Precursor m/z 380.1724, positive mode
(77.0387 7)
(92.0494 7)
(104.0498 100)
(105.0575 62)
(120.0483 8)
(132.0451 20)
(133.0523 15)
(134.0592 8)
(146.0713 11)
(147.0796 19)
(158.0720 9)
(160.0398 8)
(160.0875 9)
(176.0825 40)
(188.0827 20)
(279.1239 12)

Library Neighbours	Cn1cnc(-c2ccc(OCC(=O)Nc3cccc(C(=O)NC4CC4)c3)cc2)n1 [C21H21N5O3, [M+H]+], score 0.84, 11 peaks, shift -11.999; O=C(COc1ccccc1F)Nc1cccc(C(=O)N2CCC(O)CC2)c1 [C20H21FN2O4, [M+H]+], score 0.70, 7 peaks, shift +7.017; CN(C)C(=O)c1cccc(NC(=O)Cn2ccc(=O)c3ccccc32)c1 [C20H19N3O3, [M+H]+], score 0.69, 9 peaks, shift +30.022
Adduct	[M+H]+
Neutral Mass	379.1644
Formula	C20H21N5O3
Precursor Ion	C20H22N5O3+
Rdbe	13
Smiles	CCNC(=O)c1cccc(NC(=O)COc2ccc(-c3ncnn3C)cc2)c1
Instrument	Bruker timsTOF Pro 2
Collision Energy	60 eV
Ccs	186.6
